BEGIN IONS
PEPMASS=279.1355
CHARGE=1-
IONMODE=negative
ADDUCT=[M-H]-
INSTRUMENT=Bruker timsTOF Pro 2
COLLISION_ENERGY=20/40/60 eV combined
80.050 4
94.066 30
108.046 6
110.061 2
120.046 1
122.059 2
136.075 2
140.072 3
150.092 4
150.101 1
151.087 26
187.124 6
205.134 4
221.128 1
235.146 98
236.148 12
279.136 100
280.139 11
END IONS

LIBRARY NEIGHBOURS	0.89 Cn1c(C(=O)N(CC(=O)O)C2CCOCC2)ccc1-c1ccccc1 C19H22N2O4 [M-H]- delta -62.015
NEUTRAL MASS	280.1423
FORMULA	C14H20N2O4
NEUTRAL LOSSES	CO2 (carbon dioxide) to 235.146
SMILES	Cc1ccc(C(=O)N(CC(=O)O)C2CCOCC2)n1C
